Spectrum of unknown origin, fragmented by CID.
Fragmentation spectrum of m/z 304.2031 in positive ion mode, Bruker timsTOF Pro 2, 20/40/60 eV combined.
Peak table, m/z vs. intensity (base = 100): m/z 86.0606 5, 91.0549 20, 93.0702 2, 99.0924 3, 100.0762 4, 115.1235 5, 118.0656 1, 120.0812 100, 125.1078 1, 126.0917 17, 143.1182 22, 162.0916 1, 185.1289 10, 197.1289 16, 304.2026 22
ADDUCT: [M+H]+
NEUTRAL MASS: 303.1947
FORMULA: C17H25N3O2
RDBE: 7
SMILES: Cc1ccccc1NCCC(=O)N1CCN(C)C(=O)C1(C)C
